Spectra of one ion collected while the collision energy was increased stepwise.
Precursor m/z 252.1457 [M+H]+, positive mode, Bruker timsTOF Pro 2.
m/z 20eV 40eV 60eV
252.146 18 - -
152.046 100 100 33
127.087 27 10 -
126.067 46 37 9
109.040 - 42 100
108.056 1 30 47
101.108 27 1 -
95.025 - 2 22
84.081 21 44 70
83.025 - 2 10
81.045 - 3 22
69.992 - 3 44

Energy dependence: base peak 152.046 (C6H6N3O2+) at low CE -> 109.040 (C5H5N2O+) at high CE.
1. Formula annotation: C11H17N5O2
2. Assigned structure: n1c(NC(=O)NC2CCCNC2)ccnc1OC
